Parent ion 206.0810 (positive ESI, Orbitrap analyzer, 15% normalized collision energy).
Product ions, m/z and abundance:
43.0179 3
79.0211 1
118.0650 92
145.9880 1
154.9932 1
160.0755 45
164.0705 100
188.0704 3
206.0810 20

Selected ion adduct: [M+H]+. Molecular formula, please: C11H11NO3. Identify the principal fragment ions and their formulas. 188.0704 C11H10NO2+; 164.0705 C9H10NO2+; 160.0755 C10H10NO+; 118.0650 C8H8N+; 43.0179 C2H3O+. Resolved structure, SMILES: CC(=O)N1c2ccccc2CC1C(=O)O.
